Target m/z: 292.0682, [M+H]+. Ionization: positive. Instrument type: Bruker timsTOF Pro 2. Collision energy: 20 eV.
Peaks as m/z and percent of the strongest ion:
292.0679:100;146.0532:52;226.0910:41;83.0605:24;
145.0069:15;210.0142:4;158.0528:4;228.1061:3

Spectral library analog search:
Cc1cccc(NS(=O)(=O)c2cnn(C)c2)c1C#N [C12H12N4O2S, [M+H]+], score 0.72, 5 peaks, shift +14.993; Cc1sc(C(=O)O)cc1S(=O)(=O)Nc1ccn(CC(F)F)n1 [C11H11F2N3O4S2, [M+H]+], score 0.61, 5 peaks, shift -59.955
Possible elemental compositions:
C9H11F2N5O2S (+2.7 ppm), C8H13ClF3N3O3 (+4.0 ppm), C9H14FN5OS2 (-5.0 ppm), C8H15F2NO6S (+7.2 ppm), C12H13F3NO2P (-9.2 ppm); 47 CHNOPSFCl formulas within 10 ppm
What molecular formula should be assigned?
C9H11F2N5O2S
Annotated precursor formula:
C9H12F2N5O2S+
Write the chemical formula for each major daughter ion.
146.0532 C5H6F2N3+, 145.0069 C4H5N2O2S+, 83.0605 C4H7N2+
Detected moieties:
sulfonamide; pyrazole
Which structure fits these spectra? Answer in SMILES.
Cn1cc(S(=O)(=O)Nc2ccn(CC(F)F)n2)cn1
